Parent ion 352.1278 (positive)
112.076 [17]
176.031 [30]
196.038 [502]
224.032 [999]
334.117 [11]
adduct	[M+H]+
neutral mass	351.1195
candidate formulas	C17H16F3N3O2 (+3.0 ppm), C9H20F3N5O4S (+4.9 ppm), C13H23FN3O3PS (+6.7 ppm), C10H21F4N5S2 (+8.8 ppm); 80 CHNOPSFCl formulas within 10 ppm
formula	C17H16F3N3O2
fragments	224.032 C11H5F3NO+; 196.038 C10H5F3N+; 176.031 C10H4F2N+
smiles	O=C1CCCC(CNC(=O)c2cnc3ccccc3c2C(F)(F)F)N1
instrument	Bruker timsTOF Pro 2
collision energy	40 eV
ccs	178.8
